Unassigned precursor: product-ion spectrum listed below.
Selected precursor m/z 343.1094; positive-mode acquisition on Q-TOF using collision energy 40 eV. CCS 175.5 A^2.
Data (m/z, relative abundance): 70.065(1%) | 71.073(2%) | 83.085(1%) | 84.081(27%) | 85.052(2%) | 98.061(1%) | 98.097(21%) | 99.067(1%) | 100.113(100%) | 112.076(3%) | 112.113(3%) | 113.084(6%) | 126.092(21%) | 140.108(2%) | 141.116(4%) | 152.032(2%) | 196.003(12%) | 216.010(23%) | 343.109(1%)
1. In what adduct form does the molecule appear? [M+H]+
2. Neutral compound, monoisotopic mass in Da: 342.1014
3. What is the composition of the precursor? C16H18F3N2OS+
4. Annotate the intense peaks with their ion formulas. 216.010 C9H5F3NS+, 126.092 C7H12NO+, 100.113 C6H14N+, 98.097 C6H12N+, 84.081 C5H10N+
5. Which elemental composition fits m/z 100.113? C6H14N+
6. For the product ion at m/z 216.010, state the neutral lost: C7H13NO
7. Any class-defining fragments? 84.081 = tetrahydropyridinium (piperidine type)
8. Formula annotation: C16H17F3N2OS
9. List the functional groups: amide, nitrile, thioether, benzene ring, piperidine, trifluoromethyl
10. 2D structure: C(Sc1ccc(C#N)c(C(F)(F)F)c1)C(=O)N1CCC(C)CC1
